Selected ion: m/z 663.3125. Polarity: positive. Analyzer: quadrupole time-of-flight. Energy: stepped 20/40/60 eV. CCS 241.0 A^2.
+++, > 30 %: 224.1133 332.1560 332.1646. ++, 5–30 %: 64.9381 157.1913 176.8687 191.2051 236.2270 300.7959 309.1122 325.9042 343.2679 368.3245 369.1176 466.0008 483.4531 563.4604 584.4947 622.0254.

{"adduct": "[2M+H]+", "formula": "C17H21N3O4", "precursor_ion": "C34H43N6O8+"}
